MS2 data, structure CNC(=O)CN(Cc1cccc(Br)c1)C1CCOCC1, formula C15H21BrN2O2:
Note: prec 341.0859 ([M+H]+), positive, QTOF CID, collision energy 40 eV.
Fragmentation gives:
{"mass_to_charge": [168.965,197.992,238.024,282.050],
 "ab": [100,7,7,2]}
